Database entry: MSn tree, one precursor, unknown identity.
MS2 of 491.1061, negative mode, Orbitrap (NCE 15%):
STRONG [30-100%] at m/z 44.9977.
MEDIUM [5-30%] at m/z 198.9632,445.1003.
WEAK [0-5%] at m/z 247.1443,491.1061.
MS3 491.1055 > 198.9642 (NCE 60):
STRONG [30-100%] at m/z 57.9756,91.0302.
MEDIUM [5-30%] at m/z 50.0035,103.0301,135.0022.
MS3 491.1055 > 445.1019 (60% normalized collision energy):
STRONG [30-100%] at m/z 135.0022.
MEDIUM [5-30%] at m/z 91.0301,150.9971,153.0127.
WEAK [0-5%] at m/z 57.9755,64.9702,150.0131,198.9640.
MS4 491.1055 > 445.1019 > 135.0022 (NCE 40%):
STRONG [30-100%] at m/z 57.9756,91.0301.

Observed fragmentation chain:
C21H23N4O6S2- -(C15H20N2O4)-> C6H3N2O2S2-
C21H23N4O6S2- -(CH2O2)-> C20H21N4O4S2- -(C14H18N2O4S)-> C6H3N2S-
Ion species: [M+HCOO]-
Proposed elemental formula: C20H22N4O4S2
Output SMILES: COc1cccc(CNC(=O)C2CCCN(S(=O)(=O)c3cccc4nsnc34)C2)c1
